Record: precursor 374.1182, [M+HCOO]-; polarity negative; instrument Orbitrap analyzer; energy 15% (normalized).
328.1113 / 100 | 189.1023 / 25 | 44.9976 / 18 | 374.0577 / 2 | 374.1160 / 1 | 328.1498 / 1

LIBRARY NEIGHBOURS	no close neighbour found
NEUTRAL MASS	329.1198
FORMULA	C17H19N3O2S
PRECURSOR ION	C18H20N3O4S-
FRAGMENTS	328.1113 C17H18N3O2S-
NEUTRAL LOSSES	CH2O2 (formic acid from the adduct) to 328.1113
RDBE	10
SMILES	CC(=O)N1CCc2ccc(NC(=O)NCc3cccs3)cc2C1
